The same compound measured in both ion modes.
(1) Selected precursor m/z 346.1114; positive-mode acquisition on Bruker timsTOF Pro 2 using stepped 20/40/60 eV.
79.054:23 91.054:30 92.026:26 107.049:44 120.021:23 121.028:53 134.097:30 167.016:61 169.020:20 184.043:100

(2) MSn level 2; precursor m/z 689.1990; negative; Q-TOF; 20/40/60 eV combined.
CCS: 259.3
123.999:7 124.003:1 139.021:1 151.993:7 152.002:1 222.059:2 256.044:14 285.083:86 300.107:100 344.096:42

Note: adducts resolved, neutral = 345.1041 from 346.1114 as [M+H]+; 345.1031 from 689.1990 as [2M-H]-.
formula: C18H19NO4S
fragments: from the [2M-H]- precursor, 344.096 C18H18NO4S-, 300.107 C17H18NO2S-, 256.044 C14H10NO2S-, 151.993 C7H4O2S-, 123.999 C6H4OS-
smiles: c1cc(S(C)=O)ccc1C(=O)NC(CC)(C(=O)O)c1ccccc1
